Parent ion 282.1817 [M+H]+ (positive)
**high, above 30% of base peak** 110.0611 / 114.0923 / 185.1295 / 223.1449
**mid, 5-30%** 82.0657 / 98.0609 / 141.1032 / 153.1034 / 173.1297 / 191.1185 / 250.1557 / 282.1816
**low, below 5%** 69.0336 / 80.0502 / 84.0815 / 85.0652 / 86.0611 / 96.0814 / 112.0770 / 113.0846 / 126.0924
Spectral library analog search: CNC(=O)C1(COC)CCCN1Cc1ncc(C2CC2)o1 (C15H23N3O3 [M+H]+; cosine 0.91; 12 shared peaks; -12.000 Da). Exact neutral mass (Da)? 281.1739. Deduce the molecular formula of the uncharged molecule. C14H23N3O3. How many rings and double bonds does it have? 5. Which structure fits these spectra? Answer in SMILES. C(=O)(NC)C1(COC)CCCN1Cc1nc(C)c(C)o1. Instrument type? Bruker timsTOF Pro 2. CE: stepped 20/40/60 eV. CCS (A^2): 163.8.
